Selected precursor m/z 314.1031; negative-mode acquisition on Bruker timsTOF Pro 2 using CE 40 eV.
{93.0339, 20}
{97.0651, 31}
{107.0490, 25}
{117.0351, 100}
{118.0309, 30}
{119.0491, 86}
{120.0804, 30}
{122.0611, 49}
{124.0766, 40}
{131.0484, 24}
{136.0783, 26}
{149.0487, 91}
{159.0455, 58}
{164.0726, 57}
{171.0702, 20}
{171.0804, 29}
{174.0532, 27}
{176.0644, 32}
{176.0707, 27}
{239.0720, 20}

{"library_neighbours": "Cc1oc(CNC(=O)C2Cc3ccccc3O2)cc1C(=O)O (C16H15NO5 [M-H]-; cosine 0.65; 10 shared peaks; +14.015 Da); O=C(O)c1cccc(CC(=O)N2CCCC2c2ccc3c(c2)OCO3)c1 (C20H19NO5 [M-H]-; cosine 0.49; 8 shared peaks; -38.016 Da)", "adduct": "[M-H]-", "formula": "C17H17NO5", "fragments": "164.0726 C9H10NO2-; 159.0455 C10H7O2-; 149.0487 C8H7NO2-; 124.0766 C7H10NO-; 122.0611 C7H8NO-; 119.0491 C8H7O-; 117.0351 C8H5O-; 97.0651 C6H9O-", "smiles": "Cc1oc(CN(C)C(=O)C2Cc3ccccc3O2)cc1C(=O)O", "name": "5-{[1-(2,3-dihydro-1-benzofuran-2-yl)-N-methylformamido]methyl}-2-methylfuran-3-carboxylic acid"}
